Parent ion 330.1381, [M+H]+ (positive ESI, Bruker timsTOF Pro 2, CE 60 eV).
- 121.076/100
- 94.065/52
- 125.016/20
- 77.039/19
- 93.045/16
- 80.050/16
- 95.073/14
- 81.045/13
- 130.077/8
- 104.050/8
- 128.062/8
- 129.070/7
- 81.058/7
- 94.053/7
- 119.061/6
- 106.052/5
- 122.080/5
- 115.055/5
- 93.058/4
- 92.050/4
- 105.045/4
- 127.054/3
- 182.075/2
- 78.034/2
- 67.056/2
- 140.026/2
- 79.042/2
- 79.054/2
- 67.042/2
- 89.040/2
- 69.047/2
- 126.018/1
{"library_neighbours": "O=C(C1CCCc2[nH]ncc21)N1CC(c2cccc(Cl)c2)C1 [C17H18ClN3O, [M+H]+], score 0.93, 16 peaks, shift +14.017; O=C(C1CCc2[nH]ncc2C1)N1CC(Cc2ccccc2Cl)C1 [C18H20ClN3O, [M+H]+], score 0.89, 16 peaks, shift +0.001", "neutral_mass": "329.1295", "formula": "C18H20ClN3O", "fragments": "125.016 C7H6Cl+, 121.076 C7H9N2+, 94.065 C6H8N+", "smiles": "O=C(NC1(Cc2cccc(Cl)c2)CC1)C1CCCc2[nH]ncc21"}
